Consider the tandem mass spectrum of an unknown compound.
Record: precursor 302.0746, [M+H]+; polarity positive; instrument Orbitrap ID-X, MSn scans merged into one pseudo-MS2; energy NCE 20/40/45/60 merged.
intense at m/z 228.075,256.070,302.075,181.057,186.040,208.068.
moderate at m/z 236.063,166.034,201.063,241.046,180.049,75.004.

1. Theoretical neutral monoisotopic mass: 301.0674
2. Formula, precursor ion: C12H11F3N3O3+
3. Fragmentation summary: 256.070 C11H9F3N3O+; 236.063 C11H8F2N3O+; 228.075 C10H9F3N3+; 208.068 C10H8F2N3+; 186.040 C8H5F3N2+; 166.034 C8H4F2N2+
4. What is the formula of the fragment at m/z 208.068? C10H8F2N3+
5. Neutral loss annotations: CH2O2 (formic acid (or H2O + CO)) to 256.070
6. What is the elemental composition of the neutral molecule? C12H10F3N3O3
7. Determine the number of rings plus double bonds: 8
8. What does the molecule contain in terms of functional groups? carboxylic acid, amide, pyridine, imidazole, trifluoromethyl
9. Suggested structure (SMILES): CC(NC(=O)c1ccn2cc(C(F)(F)F)nc2c1)C(=O)O
